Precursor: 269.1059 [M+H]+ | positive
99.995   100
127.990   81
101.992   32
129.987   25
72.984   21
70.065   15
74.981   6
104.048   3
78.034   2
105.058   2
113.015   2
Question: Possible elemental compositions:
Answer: C6H17ClN8S (+0.3 ppm), C13H17ClN2O2 (+2.9 ppm), C9H10F2N8 (-3.8 ppm), C16H13FN2O (-9.6 ppm), C10H21ClN2O2S (-9.7 ppm); 24 CHNOPSFCl formulas within 10 ppm
Question: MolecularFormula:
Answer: C13H17ClN2O2
Question: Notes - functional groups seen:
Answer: amide, aryl chloride
Question: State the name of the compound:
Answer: 4-chloro-N-cyclopropyl-N-[(oxolan-3-yl)methyl]-1H-pyrrole-2-carboxamide
Question: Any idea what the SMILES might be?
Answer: O=C(c1cc(Cl)c[nH]1)N(CC1CCOC1)C1CC1
Question: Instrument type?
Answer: Bruker timsTOF Pro 2
Question: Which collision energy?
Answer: 60 eV
Question: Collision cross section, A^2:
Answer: 159.5
